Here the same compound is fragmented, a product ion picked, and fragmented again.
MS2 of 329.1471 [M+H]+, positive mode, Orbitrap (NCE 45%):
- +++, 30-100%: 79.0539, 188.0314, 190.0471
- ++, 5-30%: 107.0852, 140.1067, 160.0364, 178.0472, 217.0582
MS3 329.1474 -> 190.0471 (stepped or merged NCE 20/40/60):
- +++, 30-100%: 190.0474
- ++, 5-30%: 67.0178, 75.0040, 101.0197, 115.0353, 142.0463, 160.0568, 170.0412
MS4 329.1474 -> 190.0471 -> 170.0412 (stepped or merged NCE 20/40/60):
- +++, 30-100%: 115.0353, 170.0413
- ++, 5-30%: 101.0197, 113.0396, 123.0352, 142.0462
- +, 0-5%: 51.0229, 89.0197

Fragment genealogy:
C16H20F3N2O2+ -(C8H13NO)-> C8H7F3NO+ -(FH)-> C8H6F2NO+
Question: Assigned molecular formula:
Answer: C16H19F3N2O2
Question: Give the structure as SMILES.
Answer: Cc1nc(C(F)(F)F)ccc1C(=O)N1CCC(O)C12CCCC2
